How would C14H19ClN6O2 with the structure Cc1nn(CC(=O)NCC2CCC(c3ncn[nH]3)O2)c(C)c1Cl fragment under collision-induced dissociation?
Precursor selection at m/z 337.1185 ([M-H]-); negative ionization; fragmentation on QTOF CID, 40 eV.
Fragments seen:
108.0571 72 (C5H6N3-) / 122.0715 2 (C6H8N3-) / 129.0220 7 (C5H6ClN2-) / 149.0831 3 (C7H9N4-) /
167.0939 100 (C7H11N4O-) / 228.0537 2 (C9H11ClN3O2-)
CCS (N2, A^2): 179.4
